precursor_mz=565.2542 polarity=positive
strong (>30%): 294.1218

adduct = [2M+Na]+
formula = C15H17N3O2
precursor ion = C30H34N6NaO4+
fragments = 294.1218 C15H17N3NaO2+
instrument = Bruker timsTOF Pro 2
collision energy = 20 eV
ccs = 248.3
